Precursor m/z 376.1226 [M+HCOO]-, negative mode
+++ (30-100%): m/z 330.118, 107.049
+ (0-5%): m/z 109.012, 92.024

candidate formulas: C18H21NO3S (+0.6 ppm), C16H23F2NS2 (+1.2 ppm), C13H24F3NOS2 (-2.2 ppm); 54 CHNOPSFCl formulas within 10 ppm
formula: C18H21NO3S
fragments: 330.118 C18H20NO3S-, 107.049 C7H7O-
neutral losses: CH2O2 (formic acid from the adduct) to 330.118
smiles: Cc1cccc(OC(C)CNC(=O)c2cc3c(s2)CCOC3)c1
name: N-[2-(3-methylphenoxy)propyl]-4H,6H,7H-thieno[3,2-c]pyran-2-carboxamide
instrument: Bruker timsTOF Pro 2
collision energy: stepped 20/40/60 eV
ccs: 195.9
